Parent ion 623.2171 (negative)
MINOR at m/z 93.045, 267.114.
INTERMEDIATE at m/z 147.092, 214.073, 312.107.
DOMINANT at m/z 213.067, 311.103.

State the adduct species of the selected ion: [2M-H]-. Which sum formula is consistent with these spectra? C17H16N2O4. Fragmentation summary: 311.103 C17H15N2O4-, 267.114 C16H15N2O2-, 213.067 C12H9N2O2-. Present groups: carboxylic acid; amide; benzene ring; pyridine; pyrrolidine. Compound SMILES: O=C(O)C1CCN(C(=O)c2ccccc2Oc2cccnc2)C1. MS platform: Bruker timsTOF Pro 2. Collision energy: 20/40/60 eV combined. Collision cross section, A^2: 253.4.
